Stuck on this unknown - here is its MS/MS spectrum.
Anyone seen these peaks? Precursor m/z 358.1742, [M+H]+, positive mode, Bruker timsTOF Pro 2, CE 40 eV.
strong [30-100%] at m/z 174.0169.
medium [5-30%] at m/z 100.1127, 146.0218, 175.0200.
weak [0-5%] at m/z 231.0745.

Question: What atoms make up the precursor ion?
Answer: C17H23F3N3O2+
Question: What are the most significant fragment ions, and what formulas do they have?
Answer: 231.0745 C10H10F3N2O+; 174.0169 C7H3F3NO+; 146.0218 C6H3F3N+; 100.1127 C6H14N+
Question: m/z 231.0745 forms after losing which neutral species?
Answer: C7H13NO
Question: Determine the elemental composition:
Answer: C17H22F3N3O2
Question: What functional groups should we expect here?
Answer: amide; pyridine; trifluoromethyl
Question: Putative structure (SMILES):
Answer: CCN(CC(=O)N1CCCCCC1)C(=O)c1cccnc1C(F)(F)F
Question: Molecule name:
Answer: N-[2-(azepan-1-yl)-2-oxoethyl]-N-ethyl-2-(trifluoromethyl)pyridine-3-carboxamide
